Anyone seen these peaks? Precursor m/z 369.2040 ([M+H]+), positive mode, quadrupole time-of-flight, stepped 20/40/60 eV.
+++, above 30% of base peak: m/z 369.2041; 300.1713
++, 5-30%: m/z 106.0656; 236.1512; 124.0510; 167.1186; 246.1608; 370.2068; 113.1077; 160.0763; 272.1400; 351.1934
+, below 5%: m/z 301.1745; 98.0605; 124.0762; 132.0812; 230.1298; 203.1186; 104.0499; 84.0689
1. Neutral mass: 368.1961
2. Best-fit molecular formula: C19H24N6O2
3. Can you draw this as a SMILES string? O=C(CCn1cncn1)N1CCN(C2CCN(c3ccccc3)C2=O)CC1
